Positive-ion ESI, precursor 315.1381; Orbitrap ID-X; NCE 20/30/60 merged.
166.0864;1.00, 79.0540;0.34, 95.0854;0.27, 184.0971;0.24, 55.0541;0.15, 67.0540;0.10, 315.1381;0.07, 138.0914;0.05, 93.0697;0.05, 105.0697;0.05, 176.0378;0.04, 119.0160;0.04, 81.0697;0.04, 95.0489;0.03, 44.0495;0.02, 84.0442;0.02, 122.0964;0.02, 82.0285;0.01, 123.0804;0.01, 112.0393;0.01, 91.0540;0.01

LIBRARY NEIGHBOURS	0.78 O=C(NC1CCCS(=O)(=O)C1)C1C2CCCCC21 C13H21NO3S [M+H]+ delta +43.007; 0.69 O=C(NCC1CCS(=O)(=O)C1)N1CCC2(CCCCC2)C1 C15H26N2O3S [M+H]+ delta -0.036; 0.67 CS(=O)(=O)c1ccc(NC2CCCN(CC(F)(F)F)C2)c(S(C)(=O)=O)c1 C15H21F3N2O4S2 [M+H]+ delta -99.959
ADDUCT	[M+H]+
FORMULA	C14H22N2O4S
PRECURSOR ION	C14H23N2O4S+
FRAGMENTS	166.0864 C9H12NO2+; 95.0854 C7H11+; 79.0540 C6H7+; 67.0540 C5H7+; 55.0541 C4H7+
SMILES	CN(C(=O)N1CC2C3CCC(O3)C2C1)C1CCS(=O)(=O)C1
